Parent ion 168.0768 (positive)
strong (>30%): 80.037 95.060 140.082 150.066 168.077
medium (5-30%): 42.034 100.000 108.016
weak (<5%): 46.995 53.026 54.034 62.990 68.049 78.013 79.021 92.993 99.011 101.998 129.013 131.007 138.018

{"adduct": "[M+H]+", "formula": "C7H9N3O2", "smiles": "CN(C)c1cnc(C(=O)O)cn1", "name": "5-(dimethylamino)pyrazine-2-carboxylic acid", "instrument": "Orbitrap ID-X", "collision_energy": "NCE 20/30/60 merged"}
